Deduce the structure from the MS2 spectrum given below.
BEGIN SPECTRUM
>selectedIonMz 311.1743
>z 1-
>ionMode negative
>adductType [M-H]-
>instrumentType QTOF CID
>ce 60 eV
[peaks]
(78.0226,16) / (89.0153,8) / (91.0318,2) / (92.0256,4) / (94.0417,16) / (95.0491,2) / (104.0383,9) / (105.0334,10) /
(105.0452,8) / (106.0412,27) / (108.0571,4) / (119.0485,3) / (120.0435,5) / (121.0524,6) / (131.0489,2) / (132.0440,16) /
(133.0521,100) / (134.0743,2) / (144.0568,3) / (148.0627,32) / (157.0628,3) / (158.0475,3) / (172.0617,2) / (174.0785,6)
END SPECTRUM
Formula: C15H20N8
Name: 1-(1-methyl-1H-pyrazol-4-yl)-N-{3-methyl-[1,2,4]triazolo[4,3-b]pyridazin-6-yl}piperidin-3-amine
Smiles: c1cc(NC2CCCN(c3cnn(C)c3)C2)nn2c(C)nnc12
